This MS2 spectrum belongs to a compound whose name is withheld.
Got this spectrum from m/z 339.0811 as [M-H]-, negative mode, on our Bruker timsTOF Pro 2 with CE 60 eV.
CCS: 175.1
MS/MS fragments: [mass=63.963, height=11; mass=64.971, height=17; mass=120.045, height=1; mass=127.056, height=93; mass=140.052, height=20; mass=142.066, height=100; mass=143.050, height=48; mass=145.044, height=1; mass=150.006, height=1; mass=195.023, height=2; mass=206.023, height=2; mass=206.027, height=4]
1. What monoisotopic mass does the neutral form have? 340.0882
2. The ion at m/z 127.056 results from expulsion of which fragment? C8H8N2O3S
3. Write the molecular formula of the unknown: C18H16N2O3S
4. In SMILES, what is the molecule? NC(=O)c1cccc(CNS(=O)(=O)c2cccc3ccccc23)c1
